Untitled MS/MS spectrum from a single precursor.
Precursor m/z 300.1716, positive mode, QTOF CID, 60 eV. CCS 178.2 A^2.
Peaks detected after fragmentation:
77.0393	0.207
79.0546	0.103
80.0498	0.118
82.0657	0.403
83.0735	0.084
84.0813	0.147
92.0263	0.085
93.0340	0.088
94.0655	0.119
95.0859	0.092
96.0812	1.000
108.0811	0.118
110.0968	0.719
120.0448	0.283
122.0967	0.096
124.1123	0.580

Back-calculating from [M+H]+, 300.1716 - 1.0073 yields a neutral mass of 299.1643 Da.
Of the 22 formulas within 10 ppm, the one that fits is C17H21N3O2 (+3.2 ppm, RDBE 9).
Main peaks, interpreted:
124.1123 C8H14N+, loss of C9H8N2O2
110.0968 C7H12N+, loss of C10H10N2O2
96.0812 C6H10N+, loss of C11H12N2O2
94.0655 C6H8N+, loss of C11H14N2O2
84.0813 C5H10N+, loss of C12H12N2O2; tetrahydropyridinium (piperidine type)
82.0657 C5H8N+, loss of C12H14N2O2
77.0393 C6H5+, loss of C11H17N3O2; phenyl
Suggested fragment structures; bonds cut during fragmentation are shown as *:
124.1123 *C12CCCN(CCC1)C2
77.0393 *c1ccccc1*
Structure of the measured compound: 5-[3-(2-methoxyphenyl)-1,2,4-oxadiazol-5-yl]-1-azabicyclo[3.3.1]nonane, C17H21N3O2, n1oc(C23CCCN(CCC2)C3)nc1-c1ccccc1OC.
Stereochemistry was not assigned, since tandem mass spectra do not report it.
